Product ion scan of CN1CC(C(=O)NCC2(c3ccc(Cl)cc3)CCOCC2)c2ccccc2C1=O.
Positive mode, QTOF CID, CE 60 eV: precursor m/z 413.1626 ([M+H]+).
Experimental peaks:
mz;int
89.039;0.20
116.051;0.29
125.016;1.00
127.055;0.21
128.059;0.43
129.070;0.16
134.061;0.94
141.071;0.15
144.045;0.16
145.029;0.36
146.060;0.20
149.017;0.12
156.094;0.16
160.077;0.43
162.056;0.16
163.032;0.21
Ion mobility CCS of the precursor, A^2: 188.8
